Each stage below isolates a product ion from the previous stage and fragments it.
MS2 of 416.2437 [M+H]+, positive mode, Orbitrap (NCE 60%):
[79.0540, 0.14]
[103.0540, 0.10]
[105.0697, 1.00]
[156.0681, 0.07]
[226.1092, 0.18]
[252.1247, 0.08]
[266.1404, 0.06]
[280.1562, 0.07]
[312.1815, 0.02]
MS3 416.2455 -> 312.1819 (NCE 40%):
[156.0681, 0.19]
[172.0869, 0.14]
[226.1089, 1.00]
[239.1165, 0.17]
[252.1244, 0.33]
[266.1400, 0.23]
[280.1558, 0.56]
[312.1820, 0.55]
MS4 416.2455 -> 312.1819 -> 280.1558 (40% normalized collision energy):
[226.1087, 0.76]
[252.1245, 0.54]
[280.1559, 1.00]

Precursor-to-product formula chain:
C25H30N5O+ -(C8H8)-> C17H22N5O+ -(CH4O)-> C16H18N5+
Formula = C25H29N5O
Smiles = n1nc(-c2cn(C)c3ccccc23)n(CCc2ccccc2)c1N1CCC(COC)C1
